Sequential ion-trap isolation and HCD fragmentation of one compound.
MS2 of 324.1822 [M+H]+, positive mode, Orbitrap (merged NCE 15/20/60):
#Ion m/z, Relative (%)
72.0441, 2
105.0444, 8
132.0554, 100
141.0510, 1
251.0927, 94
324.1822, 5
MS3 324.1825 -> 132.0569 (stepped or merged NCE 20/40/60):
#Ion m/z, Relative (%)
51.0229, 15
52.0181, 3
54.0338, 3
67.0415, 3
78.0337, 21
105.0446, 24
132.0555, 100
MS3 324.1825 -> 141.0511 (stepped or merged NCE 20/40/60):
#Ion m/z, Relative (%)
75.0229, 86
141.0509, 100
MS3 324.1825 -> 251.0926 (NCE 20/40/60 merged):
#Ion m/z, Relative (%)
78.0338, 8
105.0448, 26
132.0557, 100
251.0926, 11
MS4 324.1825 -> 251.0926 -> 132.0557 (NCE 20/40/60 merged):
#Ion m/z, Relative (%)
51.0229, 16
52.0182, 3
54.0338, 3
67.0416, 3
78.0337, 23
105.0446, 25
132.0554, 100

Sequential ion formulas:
C18H22N5O+ -(C9H14N5)-> C9H8O+
C18H22N5O+ -(C4H11N)-> C14H11N4O+ -(C7H5NO)-> C7H6N3+
Formula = C18H21N5O
Smiles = CCN(CC)C(=O)c1ccc(NCc2cnc3ccnn3c2)cc1
